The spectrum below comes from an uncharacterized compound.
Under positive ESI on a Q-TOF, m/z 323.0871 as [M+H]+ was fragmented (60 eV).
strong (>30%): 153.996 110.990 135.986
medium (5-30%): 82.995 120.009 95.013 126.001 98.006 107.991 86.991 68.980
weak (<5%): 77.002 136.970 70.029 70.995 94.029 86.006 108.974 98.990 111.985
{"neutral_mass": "322.0787", "precursor_ion": "C15H16FN2O3S+", "fragments": "136.970 C6HO2S+, 135.986 C6H2NOS+, 126.001 C5H4NOS+, 110.990 C5H3OS+, 98.006 C4H4NS+, 82.995 C4H3S+, 70.029 C3H4NO+", "formula": "C15H15FN2O3S", "rdbe": "9", "groups": "amide; benzene ring; thiophene; aryl fluoride", "smiles": "c1(C(N)=O)csc(C(=O)NCC(C)Oc2ccc(F)cc2)c1"}
